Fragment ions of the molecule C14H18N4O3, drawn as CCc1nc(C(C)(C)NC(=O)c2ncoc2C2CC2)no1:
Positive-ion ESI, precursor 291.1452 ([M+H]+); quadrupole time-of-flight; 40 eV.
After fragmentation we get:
139.0871 7% C7H11N2O+;
136.0401 100% C7H6NO2+;
108.0449 67% C6H6NO+;
94.0291 4% C5H4NO+;
83.0607 5% C4H7N2+;
81.0335 2%;
80.0497 22% C5H6N+;
78.0338 3% C5H4N+
